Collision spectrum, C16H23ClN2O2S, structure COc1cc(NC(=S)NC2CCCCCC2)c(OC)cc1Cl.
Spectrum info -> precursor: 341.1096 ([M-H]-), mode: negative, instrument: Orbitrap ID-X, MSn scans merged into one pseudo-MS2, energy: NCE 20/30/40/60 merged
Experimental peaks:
m/z 41.0031 y 50, m/z 64.0192 y 274, m/z 65.9984 y 28, m/z 120.0091 y 80, m/z 155.9858 y 999, m/z 171.0090 y 737, m/z 186.0324 y 552, m/z 341.1096 y 156
